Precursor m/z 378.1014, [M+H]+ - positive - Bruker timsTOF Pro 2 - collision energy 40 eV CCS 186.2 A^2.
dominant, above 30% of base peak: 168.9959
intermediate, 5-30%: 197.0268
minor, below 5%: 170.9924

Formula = C18H19NO6S
Groups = ester, amide, sulfone, methoxy, benzene ring
Smiles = CCS(=O)(=O)c1ccccc1C(=O)Nc1cccc(OCC(=O)OC)c1
Name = methyl 2-{3-[2-(ethanesulfonyl)benzamido]phenoxy}acetate
